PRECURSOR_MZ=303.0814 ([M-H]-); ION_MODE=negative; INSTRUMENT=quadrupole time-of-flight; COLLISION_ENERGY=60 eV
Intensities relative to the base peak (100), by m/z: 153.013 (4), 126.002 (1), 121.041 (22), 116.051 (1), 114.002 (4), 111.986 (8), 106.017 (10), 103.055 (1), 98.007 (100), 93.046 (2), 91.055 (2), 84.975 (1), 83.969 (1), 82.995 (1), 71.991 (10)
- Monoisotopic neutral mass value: 304.0882
- Which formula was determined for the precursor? C15H15N2O3S-
- Which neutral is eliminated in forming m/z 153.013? C9H10O2
- Composition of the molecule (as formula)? C15H16N2O3S
- Ring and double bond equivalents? 9
- Give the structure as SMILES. Cc1nscc1C(=O)N(C)C(Cc1ccccc1)C(=O)O
